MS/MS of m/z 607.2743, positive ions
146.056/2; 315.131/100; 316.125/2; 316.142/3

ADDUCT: [2M+Na]+
NEUTRAL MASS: 292.1423
FORMULA: C15H20N2O4
RDBE: 7
INSTRUMENT: Bruker timsTOF Pro 2
COLLISION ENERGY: 60 eV
CCS: 254.9
